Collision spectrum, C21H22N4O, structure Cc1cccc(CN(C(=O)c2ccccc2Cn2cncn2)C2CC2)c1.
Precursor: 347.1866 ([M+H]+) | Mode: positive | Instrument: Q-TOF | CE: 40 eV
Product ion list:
{"ms2": [[77.039, 3, "C6H5+"], [79.055, 3, "C6H7+"], [103.055, 3, "C8H7+"], [105.071, 100, "C8H9+"], [145.102, 2, "C11H13+"], [159.056, 5], [186.067, 12, "C10H8N3O+"], [209.096, 3, "C15H13O+"], [278.154, 3, "C19H20NO+"]]}
